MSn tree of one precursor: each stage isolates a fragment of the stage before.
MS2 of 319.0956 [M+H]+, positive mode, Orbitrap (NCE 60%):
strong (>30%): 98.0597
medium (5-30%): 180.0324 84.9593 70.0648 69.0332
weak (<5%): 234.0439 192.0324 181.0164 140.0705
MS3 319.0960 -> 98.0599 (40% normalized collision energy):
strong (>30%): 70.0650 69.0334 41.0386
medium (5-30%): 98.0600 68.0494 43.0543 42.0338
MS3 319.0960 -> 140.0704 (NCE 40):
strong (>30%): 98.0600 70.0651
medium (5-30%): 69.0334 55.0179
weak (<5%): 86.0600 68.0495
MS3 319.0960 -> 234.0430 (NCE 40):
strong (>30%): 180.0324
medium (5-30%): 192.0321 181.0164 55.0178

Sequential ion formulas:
C15H16ClN4O2+ -(C10H8ClN3O)-> C5H8NO+
C15H16ClN4O2+ -(C8H6ClN3)-> C7H10NO2+
C15H16ClN4O2+ -(C4H7NO)-> C11H9ClN3O+
Question: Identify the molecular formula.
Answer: C15H15ClN4O2
Question: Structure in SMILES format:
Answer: O=C(CCN1CCCC1=O)Nc1ccc2cc(Cl)cnc2n1
Question: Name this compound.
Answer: N-(6-chloro-1,8-naphthyridin-2-yl)-3-(2-oxopyrrolidin-1-yl)propanamide
